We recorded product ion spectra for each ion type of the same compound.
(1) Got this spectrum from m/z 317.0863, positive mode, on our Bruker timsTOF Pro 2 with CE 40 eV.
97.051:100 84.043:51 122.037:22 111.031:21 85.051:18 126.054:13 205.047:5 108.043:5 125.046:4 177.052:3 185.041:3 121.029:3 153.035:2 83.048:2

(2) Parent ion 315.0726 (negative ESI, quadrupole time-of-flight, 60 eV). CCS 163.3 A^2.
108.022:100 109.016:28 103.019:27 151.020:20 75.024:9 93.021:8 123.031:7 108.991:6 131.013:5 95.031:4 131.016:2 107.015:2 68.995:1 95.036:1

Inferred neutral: 316.0790 from 317.0863 as [M+H]+; 316.0799 from 315.0726 as [M-H]-
1. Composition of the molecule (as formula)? C12H11F3N4O3
2. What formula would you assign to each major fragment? from the [M+H]+ precursor, 205.047 C9H8F3O2+, 125.046 C4H5N4O+, 111.031 C3H3N4O+, 97.051 C3H5N4+, 85.051 C2H5N4+
3. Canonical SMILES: O=C(COc1ccccc1OCC(F)(F)F)Nc1nnc[nH]1
